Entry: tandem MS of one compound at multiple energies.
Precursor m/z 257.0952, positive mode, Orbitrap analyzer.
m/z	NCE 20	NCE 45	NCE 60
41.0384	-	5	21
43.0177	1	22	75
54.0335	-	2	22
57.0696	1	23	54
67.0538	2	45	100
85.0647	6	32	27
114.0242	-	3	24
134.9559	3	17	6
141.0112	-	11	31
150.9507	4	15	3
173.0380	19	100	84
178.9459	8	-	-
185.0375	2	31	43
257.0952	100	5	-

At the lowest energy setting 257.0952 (C11H17N2O3S+) is the base peak; at the highest, 67.0538 (C5H7+) is.
Q: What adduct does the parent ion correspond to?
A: [M+H]+
Q: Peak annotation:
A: 185.0375 C7H9N2O2S+, 173.0380 C6H9N2O2S+, 141.0112 C5H5N2OS+, 114.0242 C4H6N2S+, 85.0647 C5H9O+, 67.0538 C5H7+, 57.0696 C4H9+, 54.0335 C3H4N+
Q: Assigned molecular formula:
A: C11H16N2O3S
Q: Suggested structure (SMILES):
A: COC(=O)c1sc(NCC2CCCO2)nc1C
